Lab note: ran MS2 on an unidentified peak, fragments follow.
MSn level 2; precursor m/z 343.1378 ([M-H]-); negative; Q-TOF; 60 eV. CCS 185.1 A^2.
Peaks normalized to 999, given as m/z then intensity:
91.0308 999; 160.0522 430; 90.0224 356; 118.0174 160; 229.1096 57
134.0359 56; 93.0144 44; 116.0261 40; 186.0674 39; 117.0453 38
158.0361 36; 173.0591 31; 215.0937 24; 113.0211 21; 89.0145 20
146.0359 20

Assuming [M-H]-, what neutral mass results? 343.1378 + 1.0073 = 344.1451 Da.
Of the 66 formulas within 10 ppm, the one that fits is C18H18F2N4O (+0.6 ppm, RDBE 11).
Going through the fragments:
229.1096 C12H13N4O-, loss of C6H4F2
186.0674 C10H8N3O-, loss of C8H9F2N
160.0522 C8H6N3O-, loss of C10H11F2N
158.0361 C8H4N3O-, loss of C10H13F2N
134.0359 C6H4N3O-, loss of C12H13F2N
118.0174 C6H2N2O-, loss of C12H15F2N2
117.0453 C7H5N2-, loss of C11H12F2N2O
93.0144 C6H2F-, loss of C12H15FN4O
90.0224 C5H2N2-, loss of C13H15F2N2O
Substructures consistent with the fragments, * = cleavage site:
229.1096 *CN1CCCC(NC(=O)c2cc(C#N)c[nH]2)C1
134.0359 *NC(=O)c1cc(C#N)c[nH]1
118.0174 *C(=O)c1cc(C#N)c[nH]1
90.0224 *c1cc(C#N)c[nH]1
Output: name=4-cyano-N-{1-[(2,6-difluorophenyl)methyl]piperidin-3-yl}-1H-pyrrole-2-carboxamide; formula=C18H18F2N4O; smiles=N#Cc1c[nH]c(C(=O)NC2CCCN(Cc3c(F)cccc3F)C2)c1
